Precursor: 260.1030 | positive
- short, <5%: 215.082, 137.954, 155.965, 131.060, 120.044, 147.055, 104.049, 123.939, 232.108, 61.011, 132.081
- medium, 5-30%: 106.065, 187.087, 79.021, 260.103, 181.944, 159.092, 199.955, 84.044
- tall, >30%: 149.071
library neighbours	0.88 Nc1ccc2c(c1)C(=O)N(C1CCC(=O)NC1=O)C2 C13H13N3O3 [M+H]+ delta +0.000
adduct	[M+H]+
formula	C13H13N3O3
class	Organoheterocyclic compounds > Isoindoles and derivatives > Isoindolines
groups	lactam, imide, aniline nitrogen, benzene ring
smiles	Nc1cccc2c1CN(C1CCC(=O)NC1=O)C2=O
name	Lenalidomide
instrument	Orbitrap ID-X
collision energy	stepped or merged NCE 15/20/60
